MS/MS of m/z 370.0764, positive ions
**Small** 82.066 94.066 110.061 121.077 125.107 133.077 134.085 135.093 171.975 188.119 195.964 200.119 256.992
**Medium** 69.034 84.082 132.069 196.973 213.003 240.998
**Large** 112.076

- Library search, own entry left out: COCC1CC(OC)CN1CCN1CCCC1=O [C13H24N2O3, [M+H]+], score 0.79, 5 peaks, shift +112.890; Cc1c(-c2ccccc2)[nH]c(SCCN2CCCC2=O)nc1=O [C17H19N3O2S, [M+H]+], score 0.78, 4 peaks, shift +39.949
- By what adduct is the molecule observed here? [M+H]+
- Which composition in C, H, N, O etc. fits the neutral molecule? C15H20BrN3O3
- Key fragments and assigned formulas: 240.998 C9H10BrN2O+, 213.003 C8H10BrN2+, 112.076 C6H10NO+, 84.082 C5H10N+, 69.034 C4H5O+
- SMILES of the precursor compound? CCOC(=O)c1nc(N(C)CCN2CCCC2=O)ccc1Br
- Compound: ethyl 3-bromo-6-{methyl[2-(2-oxopyrrolidin-1-yl)ethyl]amino}pyridine-2-carboxylate
- MS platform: Bruker timsTOF Pro 2
- CE: 60 eV
- CCS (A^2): 172.8
